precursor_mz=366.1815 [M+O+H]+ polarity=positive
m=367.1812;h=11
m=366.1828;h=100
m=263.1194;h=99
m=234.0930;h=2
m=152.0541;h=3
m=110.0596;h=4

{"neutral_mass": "349.1802", "candidate_formulas": "C14H28F4NO2P (-0.2 ppm), C18H24FN3O3 (-2.5 ppm), C13H28ClN7S (-6.4 ppm), C14H28N3O5P (+7.6 ppm); 39 CHNOPSFCl formulas within 10 ppm", "formula": "C18H24FN3O3", "groups": "amide; lactam; tertiary amine; benzene ring; morpholine; aryl fluoride", "smiles": "c1(F)ccc(N(C)C(=O)C2CC(=O)N(CCN3CCOCC3)C2)cc1", "instrument": "Bruker timsTOF Pro 2", "collision_energy": "20 eV", "ccs": "184.1"}
